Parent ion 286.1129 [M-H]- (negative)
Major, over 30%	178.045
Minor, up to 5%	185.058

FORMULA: C14H17N5S
SMILES: CCc1cc2c(NCc3[nH]nc(C)c3C)ncnc2s1
INSTRUMENT: Bruker timsTOF Pro 2
COLLISION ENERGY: 20 eV
CCS: 191.7
